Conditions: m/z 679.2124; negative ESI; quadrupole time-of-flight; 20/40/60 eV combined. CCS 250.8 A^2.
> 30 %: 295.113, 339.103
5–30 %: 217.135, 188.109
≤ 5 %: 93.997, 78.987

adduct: [2M-H]-
formula: C15H20N2O5S
precursor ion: C30H39N4O10S2-
smiles: CS(=O)(=O)N1CCCC(C(=O)NC(C(=O)O)c2ccccc2)C1
